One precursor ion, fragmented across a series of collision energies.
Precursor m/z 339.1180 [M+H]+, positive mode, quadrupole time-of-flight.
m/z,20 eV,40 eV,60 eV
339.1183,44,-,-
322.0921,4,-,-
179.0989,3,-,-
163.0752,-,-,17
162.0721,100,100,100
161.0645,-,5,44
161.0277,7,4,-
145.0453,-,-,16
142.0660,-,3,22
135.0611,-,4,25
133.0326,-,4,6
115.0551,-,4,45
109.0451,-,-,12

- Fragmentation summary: 162.0721 C10H9FN+; 145.0453 C10H6F+; 109.0451 C7H6F+
- From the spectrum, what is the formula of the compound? C16H19FN2O3S
- Structural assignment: O=C(CC1CCS(=O)(=O)C1)NCCc1c[nH]c2cc(F)ccc12
